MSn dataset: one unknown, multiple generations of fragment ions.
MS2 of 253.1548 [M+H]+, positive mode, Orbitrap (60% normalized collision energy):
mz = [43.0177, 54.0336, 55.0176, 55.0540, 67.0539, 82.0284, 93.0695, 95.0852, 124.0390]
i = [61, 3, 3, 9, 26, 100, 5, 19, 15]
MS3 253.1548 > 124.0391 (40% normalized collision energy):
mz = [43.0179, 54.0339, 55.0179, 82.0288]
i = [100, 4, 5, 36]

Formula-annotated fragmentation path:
C13H21N2O3+ -(C7H15NO)-> C6H6NO2+
Write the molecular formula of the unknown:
C13H20N2O3
Putative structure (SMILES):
Cc1noc(C)c1C(=O)NCC1(CO)CCCC1
